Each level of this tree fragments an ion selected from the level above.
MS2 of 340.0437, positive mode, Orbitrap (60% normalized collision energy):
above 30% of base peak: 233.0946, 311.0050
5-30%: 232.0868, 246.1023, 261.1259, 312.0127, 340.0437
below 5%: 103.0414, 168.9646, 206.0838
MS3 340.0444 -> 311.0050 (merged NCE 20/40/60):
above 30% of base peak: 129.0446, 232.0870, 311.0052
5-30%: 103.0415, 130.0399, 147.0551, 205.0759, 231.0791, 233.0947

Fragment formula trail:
C17H15BrN3+ -(C2H5)-> C15H10BrN3+
Adduct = [M+H]+
Formula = C17H14BrN3
Smiles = CCn1c2ccccc2n2cc(-c3ccc(Br)cc3)nc12
